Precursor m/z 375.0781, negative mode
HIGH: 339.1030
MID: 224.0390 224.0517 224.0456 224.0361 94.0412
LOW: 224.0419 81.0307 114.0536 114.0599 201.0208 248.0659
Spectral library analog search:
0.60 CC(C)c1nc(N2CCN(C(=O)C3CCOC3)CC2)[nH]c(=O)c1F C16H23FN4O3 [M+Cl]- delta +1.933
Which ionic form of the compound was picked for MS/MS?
[M+Cl]-
State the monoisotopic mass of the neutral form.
340.1102
Which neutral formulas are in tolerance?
C13H14F2N6O3 (-2.5 ppm), C15H18ClFN4O2 (-4.5 ppm), C10H17F5N2O5 (+8.6 ppm); 82 CHNOPSFCl formulas within 10 ppm
Elemental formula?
C15H18ClFN4O2
Connectivity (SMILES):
c1cc(Cn2nccc2NC(=O)NCC(C)(C)O)cc(F)c1Cl
Instrument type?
Bruker timsTOF Pro 2
Which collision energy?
20 eV
Collision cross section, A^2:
184.8
